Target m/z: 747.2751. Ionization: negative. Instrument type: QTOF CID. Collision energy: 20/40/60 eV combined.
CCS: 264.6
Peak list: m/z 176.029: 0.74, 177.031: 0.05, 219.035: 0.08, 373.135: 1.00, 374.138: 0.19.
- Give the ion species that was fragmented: [2M-H]-
- what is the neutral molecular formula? C18H22N4O3S
- Note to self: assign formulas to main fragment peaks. 219.035 C9H7N4OS-, 176.029 C8H6N3S-
- Molecular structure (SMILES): c1ccc(-c2nsc(NC(=O)NC3(CC(=O)OC)CCCCC3)n2)cc1
